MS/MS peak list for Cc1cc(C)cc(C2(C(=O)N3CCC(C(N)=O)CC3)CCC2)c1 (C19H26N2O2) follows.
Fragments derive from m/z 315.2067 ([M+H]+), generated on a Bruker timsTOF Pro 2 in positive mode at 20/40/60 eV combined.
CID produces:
{"productMz": [91.0548,105.0704,112.0765,115.0547,116.0627,119.0861,128.0627,129.0705,129.1030,131.0864,144.0941,159.1180,315.2079], "I": [12,4,2,6,10,9,3,14,4,52,13,100,18], "ion": ["C7H7+","C8H9+","C6H10NO+","C9H7+","C9H8+","C9H11+","C10H8+","C10H9+","C6H13N2O+","C10H11+","C11H12+","C12H15+","C19H27N2O2+"]}
